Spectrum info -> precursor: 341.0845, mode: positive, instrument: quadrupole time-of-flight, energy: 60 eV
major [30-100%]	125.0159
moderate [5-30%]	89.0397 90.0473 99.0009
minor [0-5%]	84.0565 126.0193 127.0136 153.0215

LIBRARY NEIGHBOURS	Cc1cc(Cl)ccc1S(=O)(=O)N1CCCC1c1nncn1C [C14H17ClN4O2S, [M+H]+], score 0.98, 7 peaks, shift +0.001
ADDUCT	[M+H]+
FORMULA	C14H17ClN4O2S
SMILES	n1ncn(C)c1C1CCCN1S(=O)(=O)c1ccc(C)c(Cl)c1
NAME	3-[1-(3-chloro-4-methylbenzenesulfonyl)pyrrolidin-2-yl]-4-methyl-4H-1,2,4-triazole
